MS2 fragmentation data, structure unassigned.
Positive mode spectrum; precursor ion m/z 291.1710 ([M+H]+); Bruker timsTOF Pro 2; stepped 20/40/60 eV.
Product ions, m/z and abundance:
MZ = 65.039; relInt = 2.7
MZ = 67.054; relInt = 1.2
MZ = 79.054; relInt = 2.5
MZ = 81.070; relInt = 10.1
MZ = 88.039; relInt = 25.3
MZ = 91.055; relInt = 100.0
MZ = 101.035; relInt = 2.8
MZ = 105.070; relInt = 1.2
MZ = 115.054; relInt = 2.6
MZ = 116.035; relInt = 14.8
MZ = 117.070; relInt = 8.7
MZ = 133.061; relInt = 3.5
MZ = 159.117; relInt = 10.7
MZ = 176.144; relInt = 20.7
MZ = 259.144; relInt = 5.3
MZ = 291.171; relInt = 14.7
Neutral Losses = CH4O (methanol) to 259.144
Formula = C16H22N2O3
Smiles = C(=O)(CNC(=O)OC)NCC1(Cc2ccccc2)CCC1
Name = methyl N-({[(1-benzylcyclobutyl)methyl]carbamoyl}methyl)carbamate
